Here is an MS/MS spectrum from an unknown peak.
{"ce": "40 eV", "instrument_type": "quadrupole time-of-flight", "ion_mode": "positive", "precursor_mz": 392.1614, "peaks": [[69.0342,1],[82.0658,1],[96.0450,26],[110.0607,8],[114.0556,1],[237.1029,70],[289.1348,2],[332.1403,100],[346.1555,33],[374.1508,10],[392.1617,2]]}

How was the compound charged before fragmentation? [M+H]+
Which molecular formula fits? C22H21N3O4
What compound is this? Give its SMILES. Cc1cc(C=Cc2nc(C)c(CCC(=O)O)c(=O)[nH]2)ccc1Oc1cccnc1
